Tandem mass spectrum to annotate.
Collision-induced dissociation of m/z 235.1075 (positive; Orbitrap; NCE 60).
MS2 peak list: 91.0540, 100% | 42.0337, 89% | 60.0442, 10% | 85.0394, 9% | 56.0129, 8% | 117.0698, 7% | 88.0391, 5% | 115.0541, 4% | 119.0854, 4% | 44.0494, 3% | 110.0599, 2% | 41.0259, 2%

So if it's [M+H]+, the molecule itself is 235.1075 - 1.0073 = 234.1002 Da.
Formula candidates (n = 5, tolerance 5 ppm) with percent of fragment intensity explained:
C10H16F2N2S 0.0 ppm, 81%
C12H14N2O3 -0.9 ppm, 100%
C7H15ClN6O +2.7 ppm, 51%
C6H15N6O2P +3.5 ppm, 59%
C7H14F4N2O2 +4.6 ppm, 6%
For C12H14N2O3, m/z 60.0442 corresponds to C2H6NO+; C10H16F2N2S offers no such fragment.
Formula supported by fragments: C12H14N2O3, -0.9 ppm, RDBE 7.
Breaking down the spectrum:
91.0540 C7H7+, loss of C5H8N2O3; benzyl/tropylium
85.0394 C3H5N2O+, loss of C9H10O2
60.0442 C2H6NO+, loss of C10H9NO2
56.0129 C2H2NO+, loss of C10H13NO2
42.0337 C2H4N+, loss of C10H11NO3
We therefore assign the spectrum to O=C(O)CN1CCC(c2ccccc2)NC1=O, a compound of formula C12H14N2O3.
